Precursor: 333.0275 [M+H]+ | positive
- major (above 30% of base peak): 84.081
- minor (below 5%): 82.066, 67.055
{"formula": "C12H17BrN2O2S", "fragments": "84.081 C5H10N+, 82.066 C5H8N+", "smiles": "C1CNCCC1N(C)S(=O)(=O)c1ccccc1Br", "instrument": "Bruker timsTOF Pro 2", "collision_energy": "40 eV", "ccs": "159.9"}
